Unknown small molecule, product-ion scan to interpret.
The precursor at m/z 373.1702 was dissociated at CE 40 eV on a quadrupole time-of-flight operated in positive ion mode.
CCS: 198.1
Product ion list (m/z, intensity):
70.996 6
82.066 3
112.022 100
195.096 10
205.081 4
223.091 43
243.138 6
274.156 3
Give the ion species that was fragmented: [M+H]+. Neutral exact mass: 372.1620. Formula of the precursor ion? C19H25N4O2S+. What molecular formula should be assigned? C19H24N4O2S. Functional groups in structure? amide, tertiary amine, benzene ring, piperidine, thiazole. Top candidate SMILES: CC(=O)Nc1ccc(NC(=O)C2CCN(Cc3csc(C)n3)CC2)cc1.
